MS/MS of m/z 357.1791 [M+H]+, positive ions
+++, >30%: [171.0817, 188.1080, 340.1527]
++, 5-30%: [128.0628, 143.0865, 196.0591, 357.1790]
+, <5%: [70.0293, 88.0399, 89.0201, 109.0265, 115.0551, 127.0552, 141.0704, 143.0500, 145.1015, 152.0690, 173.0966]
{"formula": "C18H23F3N2O2", "smiles": "CC1C(C(F)(F)F)OCCN1C(=O)c1ccc2c(c1)C(CN)CCC2", "instrument": "Bruker timsTOF Pro 2", "collision_energy": "stepped 20/40/60 eV", "ccs": "189.5"}
